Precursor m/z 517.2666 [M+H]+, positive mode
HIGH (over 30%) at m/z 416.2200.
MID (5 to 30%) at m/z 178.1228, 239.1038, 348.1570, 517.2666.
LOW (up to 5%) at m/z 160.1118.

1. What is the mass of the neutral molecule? 516.2600
2. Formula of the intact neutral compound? C29H35F3N2O3
3. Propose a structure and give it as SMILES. CCc1cc(C(C)=NOCc2ccc(C3CCCCC3)c(C(F)(F)F)c2)ccc1CN1CC(C(=O)O)C1
4. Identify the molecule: Siponimod
5. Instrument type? Orbitrap ID-X
6. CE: 20% (normalized)
